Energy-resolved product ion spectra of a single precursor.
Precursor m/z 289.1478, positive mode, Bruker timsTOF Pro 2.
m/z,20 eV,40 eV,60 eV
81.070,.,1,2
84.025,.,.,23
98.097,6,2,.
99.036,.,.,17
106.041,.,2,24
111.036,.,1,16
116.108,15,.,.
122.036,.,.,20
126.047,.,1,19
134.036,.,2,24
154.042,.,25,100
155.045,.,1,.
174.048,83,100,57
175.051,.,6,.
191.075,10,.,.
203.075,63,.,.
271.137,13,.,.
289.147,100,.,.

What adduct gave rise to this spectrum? [M+H]+. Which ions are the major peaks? 271.137 C12H17F2N4O+, 203.075 C7H9F2N4O+, 174.048 C6H6F2N3O+, 116.108 C6H14NO+, 106.041 C5H4N3+. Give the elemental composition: C12H18F2N4O2. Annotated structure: CC(C)(O)C1CN(C(=O)Nc2ccn(CC(F)F)n2)C1.
